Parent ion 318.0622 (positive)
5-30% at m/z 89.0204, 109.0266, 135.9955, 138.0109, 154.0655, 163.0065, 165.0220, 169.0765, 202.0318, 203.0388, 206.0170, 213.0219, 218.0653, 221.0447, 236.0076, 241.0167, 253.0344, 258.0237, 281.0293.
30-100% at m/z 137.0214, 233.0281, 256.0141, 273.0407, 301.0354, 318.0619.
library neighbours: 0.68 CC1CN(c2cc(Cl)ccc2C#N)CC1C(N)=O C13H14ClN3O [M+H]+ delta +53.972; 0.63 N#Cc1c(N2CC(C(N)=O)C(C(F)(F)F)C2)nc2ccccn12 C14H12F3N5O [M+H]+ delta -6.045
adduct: [M+H]+
candidate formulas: C7H17FN5O2PS2 (+1.2 ppm), C13H11ClF3N3O (+2.0 ppm), C13H14ClF2N3S (-5.0 ppm); 66 CHNOPSFCl formulas within 10 ppm
formula: C13H11ClF3N3O
precursor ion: C13H12ClF3N3O+
fragments: 301.0354 C13H9ClF3N2O+, 273.0407 C12H9ClF3N2+, 256.0141 C12H6ClF3N+, 233.0281 C12H7ClFN2+, 169.0765 C11H9N2+, 137.0214 C5H4F3O+, 109.0266 C4H4F3+, 89.0204 C4H3F2+
neutral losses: H3N (ammonia) to 301.0354, CH3NO (formamide (or NH3 + CO)) to 273.0407
groups: amide, aniline nitrogen, nitrile, benzene ring, pyrrolidine, trifluoromethyl, aryl chloride
smiles: C1(C(N)=O)CN(c2cc(Cl)ccc2C#N)CC1C(F)(F)F
name: (3S,4S)-1-(5-chloro-2-cyanophenyl)-4-(trifluoromethyl)pyrrolidine-3-carboxamide
instrument: Bruker timsTOF Pro 2
collision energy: stepped 20/40/60 eV
ccs: 163.4
